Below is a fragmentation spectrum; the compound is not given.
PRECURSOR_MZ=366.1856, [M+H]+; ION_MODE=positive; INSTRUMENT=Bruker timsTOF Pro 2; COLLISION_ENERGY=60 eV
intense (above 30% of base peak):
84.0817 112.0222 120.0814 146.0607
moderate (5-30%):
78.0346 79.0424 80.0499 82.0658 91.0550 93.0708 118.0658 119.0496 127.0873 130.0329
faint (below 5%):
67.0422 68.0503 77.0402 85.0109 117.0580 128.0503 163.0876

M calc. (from [M+H]+): 366.1856 - 1.0073 = 365.1783 Da
Elemental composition C18H27N3O3S (+2.8 ppm, RDBE 7), picked from 50 formulas within 10 ppm.
Given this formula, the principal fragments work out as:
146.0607 C9H8NO+, loss of C9H20N2O2S
127.0873 C6H11N2O+, loss of C12H17NO2S
120.0814 C8H10N+, loss of C10H18N2O3S
93.0708 C7H9+, loss of C11H19N3O3S
91.0550 C7H7+, loss of C11H21N3O3S; benzyl/tropylium
84.0817 C5H10N+, loss of C13H18N2O3S; tetrahydropyridinium (piperidine type)
78.0346 C5H4N+, loss of C13H24N2O3S
The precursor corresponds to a C18H27N3O3S species with structure CC(C)(C)S(=O)(=O)N1CCC(NC(=O)N2Cc3ccccc3C2)CC1.
